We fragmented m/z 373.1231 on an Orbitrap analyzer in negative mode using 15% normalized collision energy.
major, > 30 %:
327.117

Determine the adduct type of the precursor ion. [M+HCOO]-
Formulas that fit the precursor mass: C16H14F2N6 (+0.3 ppm), C18H20N2O2S (+1.1 ppm), C9H21ClN6O5 (-4.0 ppm); 29 CHNOPSFCl formulas within 5 ppm
Best-fit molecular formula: C18H20N2O2S
Which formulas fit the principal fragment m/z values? 327.117 C18H19N2O2S-
Which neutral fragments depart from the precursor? CH2O2 (formic acid from the adduct) to 327.117
Give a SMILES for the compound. CC1CCN(C(=O)c2cccc(NC(=O)c3cccs3)c2)CC1
